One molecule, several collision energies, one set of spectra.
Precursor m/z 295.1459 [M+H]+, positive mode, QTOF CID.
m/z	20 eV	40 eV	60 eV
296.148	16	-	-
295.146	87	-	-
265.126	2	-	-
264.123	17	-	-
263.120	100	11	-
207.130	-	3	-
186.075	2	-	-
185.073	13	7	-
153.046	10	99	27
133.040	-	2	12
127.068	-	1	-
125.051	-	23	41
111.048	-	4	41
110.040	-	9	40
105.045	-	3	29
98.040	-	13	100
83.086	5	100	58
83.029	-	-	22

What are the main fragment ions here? 263.120 C14H16FN2O2+; 185.073 C8H10FN2O2+; 153.046 C7H6FN2O+; 133.040 C7H5N2O+; 125.051 C6H6FN2+; 111.048 C6H6FN+; 110.040 C6H5FN+; 105.045 C6H5N2+. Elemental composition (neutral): C15H19FN2O3. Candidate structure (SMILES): COC(=O)Nc1cc(NC(=O)C2CCCCC2)ccc1F.
